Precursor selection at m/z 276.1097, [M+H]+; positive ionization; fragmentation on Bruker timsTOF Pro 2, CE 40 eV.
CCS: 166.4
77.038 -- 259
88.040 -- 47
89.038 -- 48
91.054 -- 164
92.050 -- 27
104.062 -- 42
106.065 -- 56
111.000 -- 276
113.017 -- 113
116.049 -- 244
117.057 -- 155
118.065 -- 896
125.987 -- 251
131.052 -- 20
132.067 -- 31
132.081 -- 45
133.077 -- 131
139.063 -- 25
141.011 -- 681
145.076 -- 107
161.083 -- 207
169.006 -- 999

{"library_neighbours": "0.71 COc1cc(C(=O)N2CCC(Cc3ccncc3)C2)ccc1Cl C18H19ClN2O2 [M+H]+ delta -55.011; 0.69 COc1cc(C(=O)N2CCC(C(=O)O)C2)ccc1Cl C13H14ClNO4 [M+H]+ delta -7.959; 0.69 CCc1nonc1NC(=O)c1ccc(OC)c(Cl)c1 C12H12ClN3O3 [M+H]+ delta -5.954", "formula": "C12H13N5O3", "smiles": "Cc1ccccc1-c1nnn(CC(=O)NCC(=O)O)n1"}
